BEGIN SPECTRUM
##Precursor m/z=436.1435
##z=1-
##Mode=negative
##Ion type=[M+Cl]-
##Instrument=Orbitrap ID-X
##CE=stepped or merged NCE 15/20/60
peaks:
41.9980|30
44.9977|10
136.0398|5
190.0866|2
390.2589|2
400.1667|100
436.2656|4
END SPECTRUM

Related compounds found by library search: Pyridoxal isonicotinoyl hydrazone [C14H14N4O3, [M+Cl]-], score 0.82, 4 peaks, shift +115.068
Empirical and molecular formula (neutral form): C24H23N3O3
Deduce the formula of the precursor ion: C24H23ClN3O3-
Fragment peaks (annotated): 400.1667 C24H22N3O3-; 136.0398 C7H6NO2-; 41.9980 CNO-
Elucidated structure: O=C(Nc1ccc(CNC(=O)c2ccccc2OCC2CC2)cc1)c1ccncc1
